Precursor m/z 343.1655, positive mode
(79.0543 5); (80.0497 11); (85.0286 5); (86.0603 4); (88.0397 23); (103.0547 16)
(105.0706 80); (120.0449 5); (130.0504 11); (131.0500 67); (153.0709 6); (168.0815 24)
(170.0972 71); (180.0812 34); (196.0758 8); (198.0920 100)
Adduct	[M+H]+
Formula	C19H22N2O4
Smiles	O1CCN(C(=O)c2cccn2CCc2ccccc2)CC1CC(=O)O
Instrument	Bruker timsTOF Pro 2
Collision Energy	40 eV
Ccs	175.5
